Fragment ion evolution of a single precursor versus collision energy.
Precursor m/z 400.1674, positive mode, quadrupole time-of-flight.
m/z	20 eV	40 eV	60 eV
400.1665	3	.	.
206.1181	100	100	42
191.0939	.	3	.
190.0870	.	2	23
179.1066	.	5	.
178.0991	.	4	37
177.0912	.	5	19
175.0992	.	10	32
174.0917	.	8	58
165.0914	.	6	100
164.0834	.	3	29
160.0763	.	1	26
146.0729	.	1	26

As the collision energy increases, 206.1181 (C12H16NO2+) gives way to 165.0914 (C10H13O2+) as the dominant ion.
Question: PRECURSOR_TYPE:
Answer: [M+H]+
Question: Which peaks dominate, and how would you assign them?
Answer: 206.1181 C12H16NO2+; 177.0912 C11H13O2+; 175.0992 C11H13NO+; 174.0917 C11H12NO+; 165.0914 C10H13O2+
Question: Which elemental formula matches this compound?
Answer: C21H22FN3O4
Question: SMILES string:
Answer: O(Cc1noc(CN2CCc3cc(OC)c(OC)cc3C2)n1)c1ccc(F)cc1
